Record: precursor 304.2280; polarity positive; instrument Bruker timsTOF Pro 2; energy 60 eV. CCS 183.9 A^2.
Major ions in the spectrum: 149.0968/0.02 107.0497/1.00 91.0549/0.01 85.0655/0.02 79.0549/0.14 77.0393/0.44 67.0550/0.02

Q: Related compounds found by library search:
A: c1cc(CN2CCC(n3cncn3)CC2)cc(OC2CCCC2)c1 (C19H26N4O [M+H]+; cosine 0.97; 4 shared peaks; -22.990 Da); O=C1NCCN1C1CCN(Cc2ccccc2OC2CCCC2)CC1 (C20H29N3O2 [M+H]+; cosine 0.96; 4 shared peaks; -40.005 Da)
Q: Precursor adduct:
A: [M+H]+
Q: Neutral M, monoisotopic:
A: 303.2198
Q: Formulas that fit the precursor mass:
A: C16H30FNO3 (-0.8 ppm), C19H29NO2 (+2.9 ppm), C12H26FN7O (+8.0 ppm); 7 CHNOPSFCl formulas within 10 ppm
Q: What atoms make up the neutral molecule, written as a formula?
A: C19H29NO2
Q: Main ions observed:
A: 107.0497 C7H7O+; 79.0549 C6H7+; 77.0393 C6H5+
Q: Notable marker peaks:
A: 77.0393 = phenyl
Q: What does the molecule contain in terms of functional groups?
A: secondary amine; benzene ring
Q: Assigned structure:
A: c1ccc(CNC2CCOC3(CCCC3)C2)cc1OC(C)C
